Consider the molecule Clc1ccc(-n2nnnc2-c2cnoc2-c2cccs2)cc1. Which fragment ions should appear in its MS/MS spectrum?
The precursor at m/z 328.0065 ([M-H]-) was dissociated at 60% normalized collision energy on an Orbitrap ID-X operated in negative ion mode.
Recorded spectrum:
42.009 [34]; 65.998 [23] [C3NO-]; 78.009 [11]; 136.993 [8]; 151.006 [15]; 174.996 [9]; 189.000 [100]
